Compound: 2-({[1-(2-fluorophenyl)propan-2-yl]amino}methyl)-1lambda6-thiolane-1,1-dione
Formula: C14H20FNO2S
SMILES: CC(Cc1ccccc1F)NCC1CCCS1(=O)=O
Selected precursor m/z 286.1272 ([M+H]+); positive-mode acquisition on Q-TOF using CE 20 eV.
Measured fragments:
strong (>30%): 109.0452 [C7H6F+] 150.0587 [C5H12NO2S+] 286.1276 [C14H21FNO2S+]
medium (5-30%): 133.0322 [C5H9O2S+] 137.0765 [C9H10F+]
